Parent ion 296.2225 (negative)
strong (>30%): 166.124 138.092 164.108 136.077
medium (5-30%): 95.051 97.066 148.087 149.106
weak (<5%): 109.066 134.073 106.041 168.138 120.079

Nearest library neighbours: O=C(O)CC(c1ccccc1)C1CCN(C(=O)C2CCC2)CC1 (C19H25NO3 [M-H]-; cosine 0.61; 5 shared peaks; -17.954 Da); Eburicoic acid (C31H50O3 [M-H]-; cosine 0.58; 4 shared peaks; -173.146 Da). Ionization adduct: [M-H]-. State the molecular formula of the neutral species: C17H31NO3. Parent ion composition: C17H30NO3-. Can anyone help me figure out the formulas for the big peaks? 166.124 C10H16NO-; 164.108 C10H14NO-; 138.092 C8H12NO-. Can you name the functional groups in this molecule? carboxylic acid, secondary amine. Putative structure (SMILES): CCC(CC)(CNC1CCC2(CCOCC2)CC1)C(=O)O. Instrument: Bruker timsTOF Pro 2. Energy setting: 60 eV. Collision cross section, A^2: 181.6.
